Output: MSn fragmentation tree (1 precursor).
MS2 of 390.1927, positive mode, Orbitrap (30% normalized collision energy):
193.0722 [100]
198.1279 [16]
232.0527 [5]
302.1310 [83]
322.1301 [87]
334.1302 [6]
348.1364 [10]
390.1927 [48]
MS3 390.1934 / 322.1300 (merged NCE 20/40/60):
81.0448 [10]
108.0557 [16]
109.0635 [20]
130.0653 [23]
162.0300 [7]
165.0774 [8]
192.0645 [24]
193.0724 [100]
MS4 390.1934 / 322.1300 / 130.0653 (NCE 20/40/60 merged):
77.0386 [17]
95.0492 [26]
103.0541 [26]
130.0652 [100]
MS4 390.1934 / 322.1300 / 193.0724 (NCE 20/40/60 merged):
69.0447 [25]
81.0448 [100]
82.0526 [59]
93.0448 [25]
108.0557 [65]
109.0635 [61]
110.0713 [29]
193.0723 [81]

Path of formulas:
C22H24N5O2+, minus C5H8 gives C17H16N5O2+, minus C8H8N4O2 gives C9H8N+
C22H24N5O2+, minus C5H8 gives C17H16N5O2+, minus C9H7N gives C8H9N4O2+
1. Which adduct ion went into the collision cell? [M+H]+
2. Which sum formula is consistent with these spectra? C22H23N5O2
3. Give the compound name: Roquefortine C
4. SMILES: C=CC(C)(C)C12CC3C(=O)NC(=Cc4cnc[nH]4)C(=O)N3C1Nc1ccccc12
5. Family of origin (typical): Trichocomaceae
